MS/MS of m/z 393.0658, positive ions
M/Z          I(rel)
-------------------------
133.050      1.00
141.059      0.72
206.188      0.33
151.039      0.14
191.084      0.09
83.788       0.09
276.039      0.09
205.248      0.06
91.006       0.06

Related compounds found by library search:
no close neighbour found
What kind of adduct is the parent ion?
[M+H]+
Formula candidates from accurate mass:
C19H9F5N2O2 (+0.3 ppm), C9H16ClF3N8S2 (+1.3 ppm), C16H16ClF3N2O2S (+3.1 ppm), C12H14F6N4S2 (+5.4 ppm), C15H14ClN6O3P (+8.1 ppm); 220 CHNOPSFCl formulas within 10 ppm
Based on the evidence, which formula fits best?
C16H16ClF3N2O2S
Annotate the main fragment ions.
276.039 C15H9ClF2N+
functional_groups:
secondary amine, sulfonamide, benzene ring, trifluoromethyl, aryl chloride
Compound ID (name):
2-chloro-4-[({1-[3-(trifluoromethyl)phenyl]ethyl}amino)methyl]benzene-1-sulfonamide
Top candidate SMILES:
c1(C(C)NCc2ccc(S(N)(=O)=O)c(Cl)c2)cccc(C(F)(F)F)c1
MS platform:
Bruker timsTOF Pro 2
Energy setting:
60 eV
Collision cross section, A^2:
203.1
